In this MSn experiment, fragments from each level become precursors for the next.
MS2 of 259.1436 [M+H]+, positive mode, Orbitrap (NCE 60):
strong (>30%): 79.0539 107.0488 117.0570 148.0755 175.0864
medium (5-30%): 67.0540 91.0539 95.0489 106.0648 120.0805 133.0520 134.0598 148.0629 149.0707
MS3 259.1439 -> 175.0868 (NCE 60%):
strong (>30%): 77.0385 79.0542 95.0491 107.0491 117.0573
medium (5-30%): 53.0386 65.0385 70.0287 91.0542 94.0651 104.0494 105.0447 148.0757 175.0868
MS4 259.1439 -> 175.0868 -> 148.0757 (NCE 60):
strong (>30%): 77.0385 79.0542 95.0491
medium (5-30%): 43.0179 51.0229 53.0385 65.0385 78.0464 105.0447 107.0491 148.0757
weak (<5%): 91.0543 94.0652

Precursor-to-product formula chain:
C15H19N2O2+ -(C5H8O)-> C10H11N2O+ -(CHN)-> C9H10NO+
{"formula": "C15H18N2O2", "smiles": "Cc1cccc2nc(N3CCOCC4(CC4)C3)oc12"}
